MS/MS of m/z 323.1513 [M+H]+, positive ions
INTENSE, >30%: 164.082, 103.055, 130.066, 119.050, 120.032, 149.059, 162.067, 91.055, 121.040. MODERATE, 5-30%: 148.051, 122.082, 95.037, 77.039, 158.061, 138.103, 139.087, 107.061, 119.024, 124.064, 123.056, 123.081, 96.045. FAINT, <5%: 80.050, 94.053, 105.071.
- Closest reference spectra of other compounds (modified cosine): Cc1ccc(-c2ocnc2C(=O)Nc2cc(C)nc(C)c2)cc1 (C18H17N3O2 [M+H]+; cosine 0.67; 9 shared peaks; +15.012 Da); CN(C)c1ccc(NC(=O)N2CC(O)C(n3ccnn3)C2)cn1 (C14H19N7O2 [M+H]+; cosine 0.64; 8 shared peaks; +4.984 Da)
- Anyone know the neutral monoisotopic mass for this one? 322.1430
- What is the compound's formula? C18H18N4O2
- Product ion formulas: 164.082 C8H10N3O+, 162.067 C8H8N3O+, 148.051 C7H6N3O+, 130.066 C9H8N+, 121.040 C6H5N2O+, 120.032 C6H4N2O+, 91.055 C7H7+, 77.039 C6H5+
- Can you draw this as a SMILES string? Cc1ccc(-c2ocnc2C(=O)Nc2ccnc(N(C)C)c2)cc1
- Common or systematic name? N-[2-(dimethylamino)pyridin-4-yl]-5-(4-methylphenyl)-1,3-oxazole-4-carboxamide
- Instrument: Bruker timsTOF Pro 2
- Collision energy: 60 eV
- CCS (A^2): 182.9
